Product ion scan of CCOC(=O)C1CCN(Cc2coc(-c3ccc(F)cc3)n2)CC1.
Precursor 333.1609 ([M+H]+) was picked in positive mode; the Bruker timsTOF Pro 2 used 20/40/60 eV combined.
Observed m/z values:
productMz=75.023; abundance=0.027 / productMz=101.039; abundance=0.225 / productMz=121.045; abundance=1.000 / productMz=148.056; abundance=0.180 / productMz=170.118; abundance=0.023 / productMz=176.051; abundance=0.223 / productMz=287.120; abundance=0.073 / productMz=333.162; abundance=0.630
Collision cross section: 182.4
